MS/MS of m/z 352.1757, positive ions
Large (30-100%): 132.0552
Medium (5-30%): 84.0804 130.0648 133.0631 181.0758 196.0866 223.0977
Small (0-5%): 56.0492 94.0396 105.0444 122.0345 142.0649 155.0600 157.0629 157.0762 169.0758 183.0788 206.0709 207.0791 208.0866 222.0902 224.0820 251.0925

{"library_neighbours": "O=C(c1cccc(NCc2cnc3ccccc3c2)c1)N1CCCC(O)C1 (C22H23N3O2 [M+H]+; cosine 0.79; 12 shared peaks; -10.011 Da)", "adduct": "[M+H]+", "neutral_mass": "351.1695", "formula": "C19H21N5O2", "fragments": "223.0977 C13H11N4+, 133.0631 C7H7N3+, 132.0552 C7H6N3+, 130.0648 C9H8N+, 84.0804 C5H10N+", "smiles": "O=C(c1cccc(NCc2cnc3ccnn3c2)c1)N1CCCC(O)C1", "instrument": "Orbitrap ID-X", "collision_energy": "NCE 60%"}
